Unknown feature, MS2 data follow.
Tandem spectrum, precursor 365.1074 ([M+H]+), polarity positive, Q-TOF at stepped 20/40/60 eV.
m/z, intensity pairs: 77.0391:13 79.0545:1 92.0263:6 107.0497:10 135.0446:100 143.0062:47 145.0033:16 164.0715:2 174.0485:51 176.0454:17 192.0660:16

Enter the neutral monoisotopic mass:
364.0990
Which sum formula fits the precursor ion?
C18H19ClFN2O3+
Can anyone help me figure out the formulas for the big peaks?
192.0660 C10H10NO3+, 174.0485 C8H10ClFN+, 143.0062 C7H5ClF+, 135.0446 C8H7O2+, 77.0391 C6H5+
Fragment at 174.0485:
C8H10ClFN+
Determine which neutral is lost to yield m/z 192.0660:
C8H9ClFN
Any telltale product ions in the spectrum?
135.0446 = methylenedioxybenzyl or methoxybenzoyl; 77.0391 = phenyl
Chemical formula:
C18H18ClFN2O3
Degree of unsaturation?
10
Identify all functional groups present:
amide; methoxy; benzene ring; aryl fluoride; aryl chloride
Any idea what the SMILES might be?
COc1ccc(C(=O)NCC(=O)N(C)Cc2c(F)cccc2Cl)cc1
